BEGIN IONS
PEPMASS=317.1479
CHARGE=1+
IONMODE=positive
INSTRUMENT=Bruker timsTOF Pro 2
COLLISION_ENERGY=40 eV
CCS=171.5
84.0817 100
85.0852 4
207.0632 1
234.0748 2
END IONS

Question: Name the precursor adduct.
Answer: [M+H]+
Question: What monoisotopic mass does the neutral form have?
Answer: 316.1399
Question: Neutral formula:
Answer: C15H19F3N2O2
Question: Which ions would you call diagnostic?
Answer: 84.0817 = tetrahydropyridinium (piperidine type)
Question: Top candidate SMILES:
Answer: Cc1c(NC(=O)C2CCCCN2)cccc1OCC(F)(F)F
